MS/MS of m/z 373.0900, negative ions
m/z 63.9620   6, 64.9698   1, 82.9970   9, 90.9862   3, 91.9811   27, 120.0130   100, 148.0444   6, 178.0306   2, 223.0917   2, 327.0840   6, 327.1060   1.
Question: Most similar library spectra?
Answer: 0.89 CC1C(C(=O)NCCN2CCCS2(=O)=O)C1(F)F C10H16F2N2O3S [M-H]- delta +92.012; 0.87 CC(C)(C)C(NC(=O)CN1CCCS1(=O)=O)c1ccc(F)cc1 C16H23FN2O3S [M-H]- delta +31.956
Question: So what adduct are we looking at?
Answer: [M+HCOO]-
Question: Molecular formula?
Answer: C14H20N2O3S2
Question: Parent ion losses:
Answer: CH2O2 (formic acid from the adduct) to 327.0840
Question: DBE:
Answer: 6
Question: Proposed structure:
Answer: C(NC(=O)CCN1CCCS1(=O)=O)(c1cccs1)C1CC1
Question: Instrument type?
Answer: Bruker timsTOF Pro 2
Question: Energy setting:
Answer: 40 eV
Question: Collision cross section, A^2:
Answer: 183.2
